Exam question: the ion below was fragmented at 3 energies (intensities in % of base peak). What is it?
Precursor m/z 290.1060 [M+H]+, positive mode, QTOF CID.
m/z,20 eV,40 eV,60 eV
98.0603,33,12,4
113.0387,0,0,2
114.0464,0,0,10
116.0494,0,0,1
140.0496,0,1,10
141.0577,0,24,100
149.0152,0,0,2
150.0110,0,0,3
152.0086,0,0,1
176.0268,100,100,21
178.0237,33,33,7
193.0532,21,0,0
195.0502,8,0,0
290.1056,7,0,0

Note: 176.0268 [C10H7ClN+] is the top peak at low CE, replaced by 141.0577 [C10H7N+] once the energy is high.
FORMULA	C15H16ClN3O
SMILES	CN1CC(NCc2ccc(Cl)c3cccnc23)CC1=O
